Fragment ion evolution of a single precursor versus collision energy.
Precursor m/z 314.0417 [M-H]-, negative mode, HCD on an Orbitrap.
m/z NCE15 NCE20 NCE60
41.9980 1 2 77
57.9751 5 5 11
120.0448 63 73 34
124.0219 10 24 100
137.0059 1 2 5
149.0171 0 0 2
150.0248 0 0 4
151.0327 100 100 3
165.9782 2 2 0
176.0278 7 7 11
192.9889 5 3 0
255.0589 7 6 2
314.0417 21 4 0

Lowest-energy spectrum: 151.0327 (C7H7N2S-) on top. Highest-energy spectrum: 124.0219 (C6H6NS-) on top.
Formula	C15H13N3OS2
Smiles	Cc1sc(NC(=S)NC(=O)c2ccccc2)c(C#N)c1C
